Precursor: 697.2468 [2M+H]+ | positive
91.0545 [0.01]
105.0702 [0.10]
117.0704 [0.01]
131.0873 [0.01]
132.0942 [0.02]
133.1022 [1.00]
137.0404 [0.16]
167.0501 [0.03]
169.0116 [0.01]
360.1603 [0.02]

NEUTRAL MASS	348.1195
FORMULA	C19H21FO3S
PRECURSOR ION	C38H43F2O6S2+
FRAGMENTS	167.0501 C9H8FO2+, 105.0702 C8H9+
SMILES	CC(C)c1ccc(CS(=O)Cc2cc(F)cc3c2OCOC3)cc1
INSTRUMENT	Bruker timsTOF Pro 2
COLLISION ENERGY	60 eV
CCS	258.8
